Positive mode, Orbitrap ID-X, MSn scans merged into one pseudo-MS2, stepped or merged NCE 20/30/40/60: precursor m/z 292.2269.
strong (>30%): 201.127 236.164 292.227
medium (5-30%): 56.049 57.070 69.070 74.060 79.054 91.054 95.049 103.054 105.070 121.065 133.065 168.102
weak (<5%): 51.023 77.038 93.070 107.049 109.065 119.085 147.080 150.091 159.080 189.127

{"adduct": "[M+H]+", "formula": "C18H29NO2", "fragments": "236.164 C14H22NO2+; 201.127 C14H17O+; 168.102 C9H14NO2+; 133.065 C9H9O+; 105.070 C8H9+; 95.049 C6H7O+; 74.060 C3H8NO+; 56.049 C3H6N+", "neutral_losses": "C4H8 (butene) to 236.164", "class": "Phenol ethers", "smiles": "c1(C2CCCC2)ccccc1OCC(O)CNC(C)(C)C", "name": "penbutolol"}
